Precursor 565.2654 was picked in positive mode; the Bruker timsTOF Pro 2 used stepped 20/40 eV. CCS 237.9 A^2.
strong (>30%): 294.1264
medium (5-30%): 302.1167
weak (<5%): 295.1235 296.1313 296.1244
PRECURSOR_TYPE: [2M+Na]+
Assigned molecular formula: C14H19F2NO2
Double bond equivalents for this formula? 5
